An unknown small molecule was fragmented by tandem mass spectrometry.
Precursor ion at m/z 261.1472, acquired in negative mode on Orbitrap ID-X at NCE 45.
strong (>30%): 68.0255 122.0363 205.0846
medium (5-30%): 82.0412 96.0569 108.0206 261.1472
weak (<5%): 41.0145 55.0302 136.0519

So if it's [M-H]-, the molecule itself is 261.1472 + 1.0073 = 262.1545 Da.
At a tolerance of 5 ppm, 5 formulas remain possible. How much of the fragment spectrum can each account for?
C12H18N6O +1.0 ppm, 100%
C12H26N2S2 +2.8 ppm, 14%
C9H19FN6O2 -3.3 ppm, 40%
Best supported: C12H18N6O, mass error +1.0 ppm, RDBE 7.
Interpretation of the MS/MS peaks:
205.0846 C8H9N6O-, loss of butene (C4H8)
122.0363 C5H4N3O-, loss of C7H13N3
108.0206 C4H2N3O-, loss of C8H15N3
96.0569 C4H6N3-, loss of C8H11N3O
82.0412 C3H4N3-, loss of C9H13N3O
68.0255 C2H2N3-, loss of C10H15N3O
Fragments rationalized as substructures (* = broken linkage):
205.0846 *n1nc(C)cc1NC(=O)Cn1cncn1
122.0363 *C(=O)Nc1cc(C)nn1*
108.0206 *C(=O)Cn1cncn1
96.0569 *Nc1cc(C)nn1*
The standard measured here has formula C12H18N6O and structure Cc1cc(NC(=O)Cn2cncn2)n(C(C)(C)C)n1.
